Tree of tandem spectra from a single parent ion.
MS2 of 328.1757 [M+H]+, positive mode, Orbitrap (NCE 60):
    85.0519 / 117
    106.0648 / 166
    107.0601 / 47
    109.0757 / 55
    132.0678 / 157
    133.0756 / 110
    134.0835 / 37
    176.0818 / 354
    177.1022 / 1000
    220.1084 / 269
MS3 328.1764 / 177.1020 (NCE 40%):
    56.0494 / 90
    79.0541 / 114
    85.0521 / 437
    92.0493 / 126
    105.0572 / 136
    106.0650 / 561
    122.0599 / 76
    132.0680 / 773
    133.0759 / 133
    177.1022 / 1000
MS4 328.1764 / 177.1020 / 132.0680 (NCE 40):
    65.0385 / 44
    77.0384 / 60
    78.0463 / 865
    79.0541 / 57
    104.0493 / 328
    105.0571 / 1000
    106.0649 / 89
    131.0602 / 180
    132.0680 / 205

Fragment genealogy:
C17H22N5O2+, minus C7H9N3O gives C10H13N2O+, minus C2H5O gives C8H8N2+
Q: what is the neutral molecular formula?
C17H21N5O2
Annotation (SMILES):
Cc1ncnc(C(=O)NCc2ccc(N3CCOCC3)nc2)c1C
